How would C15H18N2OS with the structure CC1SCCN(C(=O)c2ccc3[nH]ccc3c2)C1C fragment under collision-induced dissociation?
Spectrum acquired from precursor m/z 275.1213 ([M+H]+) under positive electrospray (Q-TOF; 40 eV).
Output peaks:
strong (>30%): 144.045 [C9H6NO+] 116.050 [C8H6N+]
medium (5-30%): 89.040
Collision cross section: 163.1
